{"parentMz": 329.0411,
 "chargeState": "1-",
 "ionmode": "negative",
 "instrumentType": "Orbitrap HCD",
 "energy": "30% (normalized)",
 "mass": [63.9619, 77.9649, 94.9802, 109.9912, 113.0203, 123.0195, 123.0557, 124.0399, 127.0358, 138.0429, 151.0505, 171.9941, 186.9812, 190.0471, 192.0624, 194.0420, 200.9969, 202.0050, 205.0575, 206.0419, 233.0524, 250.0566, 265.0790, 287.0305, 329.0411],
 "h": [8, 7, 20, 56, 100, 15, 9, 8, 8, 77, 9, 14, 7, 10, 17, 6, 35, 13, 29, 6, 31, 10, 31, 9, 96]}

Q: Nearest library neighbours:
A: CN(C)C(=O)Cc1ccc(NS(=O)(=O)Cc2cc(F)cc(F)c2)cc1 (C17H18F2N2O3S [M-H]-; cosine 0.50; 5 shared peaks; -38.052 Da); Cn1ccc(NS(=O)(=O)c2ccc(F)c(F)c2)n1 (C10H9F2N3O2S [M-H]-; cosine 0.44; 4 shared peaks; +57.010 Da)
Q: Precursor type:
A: [M-H]-
Q: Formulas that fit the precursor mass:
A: C13H12F2N2O4S (-0.6 ppm), C9H16F5O3PS (+1.8 ppm), C14H5F3N6O (+2.1 ppm), C8H16ClN4O6P (-3.7 ppm); 54 CHNOPSFCl formulas within 5 ppm
Q: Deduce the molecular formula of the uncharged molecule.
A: C13H12F2N2O4S
Q: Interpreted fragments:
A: 265.0790 C13H11F2N2O2-; 233.0524 C12H7F2N2O-; 200.9969 C6H5N2O4S-; 138.0429 C6H6N2O2-; 113.0203 C6H3F2-
Q: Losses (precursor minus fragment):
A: O2S (sulfur dioxide) to 265.0790
Q: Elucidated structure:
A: COC(=O)C1=CN(Cc2cc(F)cc(F)c2)S(=O)(=O)N=C1C
